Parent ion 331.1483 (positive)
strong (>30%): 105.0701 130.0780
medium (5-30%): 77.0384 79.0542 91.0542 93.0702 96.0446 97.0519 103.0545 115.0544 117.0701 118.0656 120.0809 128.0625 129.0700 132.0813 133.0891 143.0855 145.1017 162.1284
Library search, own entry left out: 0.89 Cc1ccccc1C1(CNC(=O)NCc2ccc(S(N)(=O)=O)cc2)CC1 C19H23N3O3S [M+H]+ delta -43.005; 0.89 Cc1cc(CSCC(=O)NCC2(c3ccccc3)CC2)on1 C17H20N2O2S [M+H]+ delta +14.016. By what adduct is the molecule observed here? [M+H]+. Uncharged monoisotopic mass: 330.1402. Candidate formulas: C13H25F3N2S2 (-0.3 ppm), C16H16F2N6 (+1.7 ppm), C18H22N2O2S (+2.5 ppm); 60 CHNOPSFCl formulas within 10 ppm. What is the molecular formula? C18H22N2O2S. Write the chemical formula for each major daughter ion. 133.0891 C9H11N+; 130.0780 C10H10+; 129.0700 C10H9+; 117.0701 C9H9+; 115.0544 C9H7+; 105.0701 C8H9+; 96.0446 C5H6NO+; 91.0542 C7H7+. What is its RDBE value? 9. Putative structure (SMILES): Cc1ccc(C(NC(=O)CSCc2cc(C)no2)C2CC2)cc1. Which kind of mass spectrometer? Bruker timsTOF Pro 2. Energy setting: 60 eV. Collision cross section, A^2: 174.9.
